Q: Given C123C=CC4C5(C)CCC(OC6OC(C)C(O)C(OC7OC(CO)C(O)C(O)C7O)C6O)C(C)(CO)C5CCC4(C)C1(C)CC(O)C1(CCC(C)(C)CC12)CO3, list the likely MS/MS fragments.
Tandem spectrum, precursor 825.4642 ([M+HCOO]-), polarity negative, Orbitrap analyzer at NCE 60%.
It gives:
59.013 100
71.013 59
73.029 23
83.013 17
85.029 65
89.024 20
101.024 48
113.024 14
